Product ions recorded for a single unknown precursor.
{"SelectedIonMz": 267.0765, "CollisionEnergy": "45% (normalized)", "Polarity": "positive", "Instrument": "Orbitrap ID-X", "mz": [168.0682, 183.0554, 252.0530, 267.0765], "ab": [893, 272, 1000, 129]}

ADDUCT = [M+H]+
NEUTRAL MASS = 266.0691
PRECURSOR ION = C15H11N2O3+
FRAGMENTS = 252.0530 C14H8N2O3+
FORMULA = C15H10N2O3
GROUPS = phenol; methoxy; benzene ring; pyridine; indole
NAME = Nigakinone
SMILES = n12c(=O)c(O)c(OC)c3nccc(c4ccccc41)c32
MAIN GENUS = Picrasma
